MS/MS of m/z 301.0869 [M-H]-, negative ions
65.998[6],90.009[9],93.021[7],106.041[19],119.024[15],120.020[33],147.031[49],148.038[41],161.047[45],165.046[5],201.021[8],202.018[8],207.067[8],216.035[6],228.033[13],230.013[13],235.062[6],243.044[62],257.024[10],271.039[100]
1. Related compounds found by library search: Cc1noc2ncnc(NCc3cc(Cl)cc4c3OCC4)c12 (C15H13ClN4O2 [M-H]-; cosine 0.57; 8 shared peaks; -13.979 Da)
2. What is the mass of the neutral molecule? 302.0934
3. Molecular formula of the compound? C15H15ClN4O
4. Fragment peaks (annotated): 271.039 C13H8ClN4O-, 243.044 C12H8ClN4-, 147.031 C6H3N4O-
5. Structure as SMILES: CCC(Nc1ncnc2onc(C)c12)c1ccc(Cl)cc1
6. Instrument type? Bruker timsTOF Pro 2
7. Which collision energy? 60 eV
8. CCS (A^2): 171.1
